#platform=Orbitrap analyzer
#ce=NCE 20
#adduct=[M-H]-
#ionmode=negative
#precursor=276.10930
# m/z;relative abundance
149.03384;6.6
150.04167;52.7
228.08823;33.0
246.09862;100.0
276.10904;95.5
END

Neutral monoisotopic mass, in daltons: 277.1175
PRECURSOR_FORMULA: C12H14N5O3-
Fragment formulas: 246.09862 C11H12N5O2-; 228.08823 C11H10N5O-; 150.04167 C5H4N5O-; 149.03384 C5H3N5O-
From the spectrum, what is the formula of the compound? C12H15N5O3
Rings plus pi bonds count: 8
Which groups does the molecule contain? alcohol, imidazole, pyrimidine
Deduced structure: C=C1C(CO)C(O)CC1n1cnc2c(=O)nc(N)[nH]c21
Known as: Entecavir
